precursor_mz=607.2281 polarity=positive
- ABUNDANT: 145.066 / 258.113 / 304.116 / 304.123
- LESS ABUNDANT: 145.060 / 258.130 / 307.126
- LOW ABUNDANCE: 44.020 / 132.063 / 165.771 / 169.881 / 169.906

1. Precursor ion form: [2M+H]+
2. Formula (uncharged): C16H17NO5
3. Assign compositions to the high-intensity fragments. 304.116 C16H18NO5+; 258.113 C15H16NO3+; 145.066 C10H9O+
4. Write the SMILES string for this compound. CC(C(=O)N1CCOC(C(=O)O)C1)c1cc2ccccc2o1
5. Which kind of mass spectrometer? Bruker timsTOF Pro 2
6. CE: 40 eV
7. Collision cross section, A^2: 218.6
